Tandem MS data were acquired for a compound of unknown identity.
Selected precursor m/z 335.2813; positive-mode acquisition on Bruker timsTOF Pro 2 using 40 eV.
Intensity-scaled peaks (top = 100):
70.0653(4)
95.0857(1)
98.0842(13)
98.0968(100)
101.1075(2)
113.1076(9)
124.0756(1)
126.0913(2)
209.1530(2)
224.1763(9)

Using [M+H]+, the arithmetic 335.2813 - 1.0073 gives 334.2740 Da for M.
Taking C19H34N4O from the 7 candidates at 10 ppm (+2.3 ppm error, RDBE 5).
Interpreting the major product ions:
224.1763 C12H22N3O+, loss of C7H13N
113.1076 C6H13N2+, loss of C13H22N2O
98.0968 C6H12N+, loss of C13H23N3O
98.0842 C5H10N2+, loss of C14H25N2O
70.0653 C4H8N+, loss of C15H27N3O
Here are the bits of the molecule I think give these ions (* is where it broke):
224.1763 *C(=O)N1CCC(CN2CCN(C)CC2)CC1
113.1076 *CN1CCN(C)CC1
98.0968 *CC1CCN(*)CC1
98.0842 *N1CCN(C)CC1
Structure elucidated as CN1CCN(CC2CCN(C(=O)NCC3CC=CCC3)CC2)CC1; its formula is C19H34N4O.
